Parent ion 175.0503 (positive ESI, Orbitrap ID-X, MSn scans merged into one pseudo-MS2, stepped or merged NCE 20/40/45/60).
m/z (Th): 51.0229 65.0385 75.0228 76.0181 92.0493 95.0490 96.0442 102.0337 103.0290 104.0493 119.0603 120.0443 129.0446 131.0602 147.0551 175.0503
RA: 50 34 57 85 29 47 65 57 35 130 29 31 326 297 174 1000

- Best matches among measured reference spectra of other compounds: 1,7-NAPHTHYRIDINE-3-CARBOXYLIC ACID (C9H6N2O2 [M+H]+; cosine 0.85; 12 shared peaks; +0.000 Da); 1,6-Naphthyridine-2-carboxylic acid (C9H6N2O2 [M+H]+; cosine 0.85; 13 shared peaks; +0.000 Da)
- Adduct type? [M+H]+
- Molecular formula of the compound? C9H6N2O2
- Composition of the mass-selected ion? C9H7N2O2+
- Which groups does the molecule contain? carboxylic acid, pyridine
- Structure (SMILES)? O=C(O)c1cnc2cccnc2c1
